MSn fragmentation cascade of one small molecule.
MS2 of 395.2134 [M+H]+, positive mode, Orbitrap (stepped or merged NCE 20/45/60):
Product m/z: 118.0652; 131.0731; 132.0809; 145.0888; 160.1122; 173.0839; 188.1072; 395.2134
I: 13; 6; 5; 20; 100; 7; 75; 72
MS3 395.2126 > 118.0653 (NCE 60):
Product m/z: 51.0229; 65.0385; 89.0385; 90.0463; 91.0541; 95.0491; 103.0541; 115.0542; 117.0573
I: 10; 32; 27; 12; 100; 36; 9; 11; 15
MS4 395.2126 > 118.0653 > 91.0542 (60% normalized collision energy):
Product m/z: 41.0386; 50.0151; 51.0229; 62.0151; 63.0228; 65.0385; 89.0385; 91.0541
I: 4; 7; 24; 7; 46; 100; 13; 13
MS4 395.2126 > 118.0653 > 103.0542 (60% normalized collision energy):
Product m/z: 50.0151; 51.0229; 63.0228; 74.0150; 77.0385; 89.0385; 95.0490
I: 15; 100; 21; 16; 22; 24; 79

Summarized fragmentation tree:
C24H28FN2O2+ -(C16H20FNO2)-> C8H8N+ -(CHN)-> C7H7+
C24H28FN2O2+ -(C16H20FNO2)-> C8H8N+ -(HN)-> C8H7+
{"formula": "C24H27FN2O2", "class": "Organooxygen compounds / Carbonyl compounds", "smiles": "CC1(C)C(=O)N(CCN2CCC(C(=O)c3ccc(F)cc3)CC2)c2ccccc21"}
